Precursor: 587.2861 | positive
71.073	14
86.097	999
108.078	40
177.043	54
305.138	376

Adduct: [2M+Na]+
Formula: C16H18N4O
Fragments: 305.138 C16H18N4NaO+, 108.078 C5H11NNa+, 86.097 C5H12N+
Groups: tertiary amine; benzene ring; pyridine
Smiles: CCC(c1nc(-c2nccc3ccccc23)no1)N(C)C
Instrument: Bruker timsTOF Pro 2
Collision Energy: 40 eV
Ccs: 238.8
